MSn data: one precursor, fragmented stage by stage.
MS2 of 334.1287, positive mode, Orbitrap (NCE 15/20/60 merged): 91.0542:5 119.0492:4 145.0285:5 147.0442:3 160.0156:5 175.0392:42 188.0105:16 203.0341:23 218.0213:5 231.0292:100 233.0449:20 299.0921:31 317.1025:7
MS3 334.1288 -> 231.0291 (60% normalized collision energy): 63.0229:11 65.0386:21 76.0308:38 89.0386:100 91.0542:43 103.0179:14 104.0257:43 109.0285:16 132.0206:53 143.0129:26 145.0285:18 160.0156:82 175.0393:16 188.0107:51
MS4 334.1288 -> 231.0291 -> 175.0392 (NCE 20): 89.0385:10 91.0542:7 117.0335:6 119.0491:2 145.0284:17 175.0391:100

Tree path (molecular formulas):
C17H20NO6+ -(C5H13NO)-> C12H7O5+ -(C2O2)-> C10H7O3+
ADDUCT: [M+NH4]+
FORMULA: C17H16O6
CLASS: Phenylpropanoids and polyketides > Coumarins and derivatives > Furanocoumarins
NP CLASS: Shikimates and Phenylpropanoids / Coumarins / Furocoumarins
SMILES: O(CC(O)C(=C)C)c1c2ccoc2c(OC)c2oc(=O)ccc12
NAME: Apaensin
REPORTED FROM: Angelica dahurica
